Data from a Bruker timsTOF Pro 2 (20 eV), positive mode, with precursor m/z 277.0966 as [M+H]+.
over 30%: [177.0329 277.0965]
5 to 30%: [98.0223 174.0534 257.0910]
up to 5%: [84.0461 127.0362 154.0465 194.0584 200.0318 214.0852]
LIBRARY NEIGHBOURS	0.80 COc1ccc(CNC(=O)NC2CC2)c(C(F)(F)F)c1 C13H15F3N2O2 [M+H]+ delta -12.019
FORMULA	C12H12F4N2O
FRAGMENTS	257.0910 C12H12F3N2O+; 177.0329 C8H5F4+; 98.0223 C2H3F3N+
NEUTRAL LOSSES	FH (hydrogen fluoride) to 257.0910
SMILES	c1cc(C(NC(=O)NCC=C)C(F)(F)F)ccc1F
